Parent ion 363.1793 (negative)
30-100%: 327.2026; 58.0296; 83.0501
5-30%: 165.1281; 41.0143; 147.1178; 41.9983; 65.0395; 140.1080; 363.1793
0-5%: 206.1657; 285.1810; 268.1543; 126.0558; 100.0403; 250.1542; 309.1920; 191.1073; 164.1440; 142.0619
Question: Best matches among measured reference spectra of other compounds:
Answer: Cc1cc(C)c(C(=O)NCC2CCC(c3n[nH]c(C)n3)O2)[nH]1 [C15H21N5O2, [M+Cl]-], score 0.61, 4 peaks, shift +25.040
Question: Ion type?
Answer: [M+Cl]-
Question: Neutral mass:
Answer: 328.2111
Question: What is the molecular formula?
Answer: C15H28N4O4
Question: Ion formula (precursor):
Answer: C15H28ClN4O4-
Question: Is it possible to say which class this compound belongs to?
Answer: Amino acids, peptides, and analogues
Question: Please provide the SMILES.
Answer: CCC(CC)C(NC(C)=O)C1C(N=C(N)N)CC(C(=O)O)C1O
Question: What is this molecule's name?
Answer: Peramivir
Question: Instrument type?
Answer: Orbitrap ID-X, MSn scans merged into one pseudo-MS2
Question: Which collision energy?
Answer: NCE 15/20/40/60 merged
